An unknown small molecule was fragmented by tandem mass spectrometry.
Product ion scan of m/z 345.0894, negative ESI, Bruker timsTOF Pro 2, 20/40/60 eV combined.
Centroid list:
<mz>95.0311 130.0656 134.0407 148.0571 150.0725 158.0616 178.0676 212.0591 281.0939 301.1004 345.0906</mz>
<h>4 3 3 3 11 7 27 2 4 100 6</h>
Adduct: [M-H]-
Precursor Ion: C17H14FN2O5-
Neutral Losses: CO2 (carbon dioxide) to 301.1004
Formula: C17H15FN2O5
Groups: carboxylic acid, amide, lactam, benzene ring, furan, aryl fluoride
Smiles: O=C(O)c1ccc(CNC(=O)c2cc(N3CCCC3=O)ccc2F)o1
